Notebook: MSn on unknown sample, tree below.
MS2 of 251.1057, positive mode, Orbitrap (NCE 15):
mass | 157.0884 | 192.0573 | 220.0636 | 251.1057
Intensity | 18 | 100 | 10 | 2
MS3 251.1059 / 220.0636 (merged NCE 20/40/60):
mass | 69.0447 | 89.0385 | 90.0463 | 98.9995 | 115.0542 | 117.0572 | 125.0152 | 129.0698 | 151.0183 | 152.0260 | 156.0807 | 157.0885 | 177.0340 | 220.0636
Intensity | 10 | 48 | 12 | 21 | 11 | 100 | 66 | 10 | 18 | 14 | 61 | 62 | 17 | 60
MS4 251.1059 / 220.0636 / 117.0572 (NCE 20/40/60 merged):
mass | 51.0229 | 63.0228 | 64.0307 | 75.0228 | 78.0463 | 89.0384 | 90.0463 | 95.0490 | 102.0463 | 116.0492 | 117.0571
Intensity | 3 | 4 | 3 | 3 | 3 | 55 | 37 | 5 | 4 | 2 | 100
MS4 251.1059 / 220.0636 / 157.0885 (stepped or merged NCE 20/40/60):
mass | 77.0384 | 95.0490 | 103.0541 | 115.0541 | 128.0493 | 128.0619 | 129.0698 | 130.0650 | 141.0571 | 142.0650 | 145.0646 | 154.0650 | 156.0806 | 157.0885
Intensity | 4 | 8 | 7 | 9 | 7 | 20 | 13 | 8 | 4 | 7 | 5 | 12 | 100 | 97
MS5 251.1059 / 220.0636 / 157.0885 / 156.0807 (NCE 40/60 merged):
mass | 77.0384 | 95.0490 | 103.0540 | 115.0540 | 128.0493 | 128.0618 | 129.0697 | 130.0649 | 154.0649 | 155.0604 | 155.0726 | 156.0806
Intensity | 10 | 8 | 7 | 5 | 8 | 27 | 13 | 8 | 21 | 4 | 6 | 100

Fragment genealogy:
C12H16ClN4+, minus CH5N gives C11H11ClN3+
- Anyone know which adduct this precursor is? [M+H]+
- What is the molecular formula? C12H15ClN4
- Translate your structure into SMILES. CC(NC)c1cn(-c2ccc(Cl)cc2C)nn1
